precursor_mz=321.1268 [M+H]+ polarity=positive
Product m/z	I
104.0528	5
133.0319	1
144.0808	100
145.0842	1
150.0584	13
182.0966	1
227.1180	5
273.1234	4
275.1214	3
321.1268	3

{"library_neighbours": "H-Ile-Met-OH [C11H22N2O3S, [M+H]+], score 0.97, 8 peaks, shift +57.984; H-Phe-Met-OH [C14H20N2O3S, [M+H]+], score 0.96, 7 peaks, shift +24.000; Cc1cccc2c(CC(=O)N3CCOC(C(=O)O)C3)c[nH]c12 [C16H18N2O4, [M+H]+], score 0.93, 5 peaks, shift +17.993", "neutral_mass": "320.1195", "formula": "C16H20N2O3S", "fragments": "273.1234 C15H17N2O3+; 227.1180 C14H15N2O+; 150.0584 C5H12NO2S+; 144.0808 C10H10N+; 104.0528 C4H10NS+", "smiles": "CSCCC(NC(=O)Cc1c(C)[nH]c2ccccc12)C(=O)O", "instrument": "Orbitrap ID-X", "collision_energy": "20% (normalized)"}
